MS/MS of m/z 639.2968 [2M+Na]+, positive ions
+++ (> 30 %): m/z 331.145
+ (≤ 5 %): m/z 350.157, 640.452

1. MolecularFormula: C16H21FN2O3
2. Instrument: Bruker timsTOF Pro 2
3. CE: stepped 20/40/60 eV
4. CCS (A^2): 248.6
